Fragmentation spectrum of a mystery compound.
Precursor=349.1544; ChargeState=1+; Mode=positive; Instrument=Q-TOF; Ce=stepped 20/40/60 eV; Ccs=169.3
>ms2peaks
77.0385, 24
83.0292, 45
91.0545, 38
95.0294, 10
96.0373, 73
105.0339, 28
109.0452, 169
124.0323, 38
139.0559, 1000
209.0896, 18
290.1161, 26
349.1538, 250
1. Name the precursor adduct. [M+H]+
2. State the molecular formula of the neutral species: C16H20F4N2O2
3. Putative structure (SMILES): COc1cccc(CN2CC(NC(C)=O)CCC2C(F)(F)F)c1F
